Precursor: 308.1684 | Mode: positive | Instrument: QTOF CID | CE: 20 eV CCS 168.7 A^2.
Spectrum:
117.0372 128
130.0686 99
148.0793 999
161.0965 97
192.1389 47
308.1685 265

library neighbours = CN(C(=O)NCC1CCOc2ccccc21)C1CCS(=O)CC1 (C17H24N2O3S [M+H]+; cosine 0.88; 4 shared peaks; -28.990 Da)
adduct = [M+H]+
neutral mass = 307.1606
candidate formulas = C17H25NO2S (+1.7 ppm), C14H24ClF2N3 (-5.1 ppm), C13H25NO7 (-6.4 ppm), C17H22FNO3 (+9.0 ppm); 17 CHNOPSFCl formulas within 10 ppm
formula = C17H25NO2S
smiles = Cc1ccc(CCCC(=O)N(C)C2CCS(=O)CC2)cc1
